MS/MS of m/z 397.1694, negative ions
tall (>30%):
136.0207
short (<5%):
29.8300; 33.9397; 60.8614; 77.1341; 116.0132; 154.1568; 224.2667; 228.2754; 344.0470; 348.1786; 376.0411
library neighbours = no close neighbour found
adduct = [M-H]-
formula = C21H23FN4O3
groups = amide, nitrile, benzene ring, piperidine, pyrazole, aryl fluoride
smiles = CC1Cc2c(C(=O)N3CCC(Oc4ccc(C#N)cc4F)CC3)n[nH]c2C(C)O1
instrument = Bruker timsTOF Pro 2
collision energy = 60 eV
ccs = 213.9
